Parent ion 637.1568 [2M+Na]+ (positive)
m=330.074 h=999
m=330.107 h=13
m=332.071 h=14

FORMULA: C13H14ClN5O2
PRECURSOR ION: C26H28Cl2N10NaO4+
INSTRUMENT: Bruker timsTOF Pro 2
COLLISION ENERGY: stepped 20/40/60 eV
CCS: 230.0
